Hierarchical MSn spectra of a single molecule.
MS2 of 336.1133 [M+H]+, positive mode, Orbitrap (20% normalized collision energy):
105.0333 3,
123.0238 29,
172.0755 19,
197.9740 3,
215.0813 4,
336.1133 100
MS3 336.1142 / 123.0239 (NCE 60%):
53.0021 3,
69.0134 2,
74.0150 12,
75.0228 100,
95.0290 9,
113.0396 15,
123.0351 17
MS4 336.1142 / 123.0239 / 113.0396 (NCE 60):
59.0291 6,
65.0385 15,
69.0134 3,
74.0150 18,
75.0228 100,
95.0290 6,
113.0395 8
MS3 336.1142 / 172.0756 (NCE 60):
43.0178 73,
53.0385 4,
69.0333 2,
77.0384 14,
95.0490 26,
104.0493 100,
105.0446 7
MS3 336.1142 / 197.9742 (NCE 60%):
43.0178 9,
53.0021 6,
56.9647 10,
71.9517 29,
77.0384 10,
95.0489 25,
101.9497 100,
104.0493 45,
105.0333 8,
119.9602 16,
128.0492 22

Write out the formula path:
C19H15FN3O2+, minus C8H5FN2O gives C11H10NO+
FORMULA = C19H14FN3O2
SMILES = c1cc(F)cc(-c2nc(Cc3nc(-c4ccccc4)oc3C)no2)c1
